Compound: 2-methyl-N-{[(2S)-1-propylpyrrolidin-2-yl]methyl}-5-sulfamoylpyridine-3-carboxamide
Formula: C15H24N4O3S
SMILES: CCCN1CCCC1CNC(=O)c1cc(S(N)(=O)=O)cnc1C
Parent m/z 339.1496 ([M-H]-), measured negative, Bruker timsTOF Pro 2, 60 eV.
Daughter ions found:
**above 30% of base peak** 79.981 [H2NO2S-]
**5-30%** 61.970 [NOS-],107.038,155.003
**below 5%** 63.962 [O2S-],147.054,153.994
CCS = 183.4
